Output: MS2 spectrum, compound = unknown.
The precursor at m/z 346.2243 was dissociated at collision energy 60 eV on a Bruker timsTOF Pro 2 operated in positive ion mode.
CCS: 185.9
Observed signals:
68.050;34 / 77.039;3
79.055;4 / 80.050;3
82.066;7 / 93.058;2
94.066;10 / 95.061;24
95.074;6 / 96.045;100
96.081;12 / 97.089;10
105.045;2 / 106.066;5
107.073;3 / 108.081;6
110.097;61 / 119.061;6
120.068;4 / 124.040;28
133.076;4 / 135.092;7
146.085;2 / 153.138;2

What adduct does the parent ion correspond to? [M+H]+. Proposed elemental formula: C18H27N5O2. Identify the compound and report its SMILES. CN(CC1CCCN(C)C1c1ccnn1C)C(=O)c1oc(C)nc1C.
